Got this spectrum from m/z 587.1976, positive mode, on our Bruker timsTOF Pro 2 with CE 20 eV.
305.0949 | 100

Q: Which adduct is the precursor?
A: [2M+Na]+
Q: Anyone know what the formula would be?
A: C13H18N2O3S
